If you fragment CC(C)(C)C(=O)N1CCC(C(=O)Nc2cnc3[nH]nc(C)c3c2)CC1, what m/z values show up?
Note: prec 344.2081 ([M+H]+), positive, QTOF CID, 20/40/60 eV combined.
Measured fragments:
Dominant [>30%]: m/z 260.1520	344.2095
Intermediate [5-30%]: m/z 112.0766	149.0828	196.1343	199.0987	242.1401	258.1359
CCS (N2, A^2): 188.9
